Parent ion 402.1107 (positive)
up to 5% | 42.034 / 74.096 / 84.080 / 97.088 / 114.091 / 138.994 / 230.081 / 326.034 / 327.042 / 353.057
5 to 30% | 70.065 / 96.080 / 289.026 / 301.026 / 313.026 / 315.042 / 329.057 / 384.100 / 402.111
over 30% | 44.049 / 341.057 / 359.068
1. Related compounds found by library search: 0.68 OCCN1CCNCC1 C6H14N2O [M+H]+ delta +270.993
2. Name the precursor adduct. [M+H]+
3. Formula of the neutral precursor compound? C21H20ClNO5
4. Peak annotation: 359.068 C19H16ClO5+; 341.057 C19H14ClO4+; 315.042 C17H12ClO4+; 70.065 C4H8N+; 44.049 C2H6N+
5. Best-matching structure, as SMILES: CN1CCC(c2c(O)cc(O)c3c(=O)cc(-c4ccccc4Cl)oc23)C1CO
6. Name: riviciclib
7. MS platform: Orbitrap ID-X
8. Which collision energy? 45% (normalized)
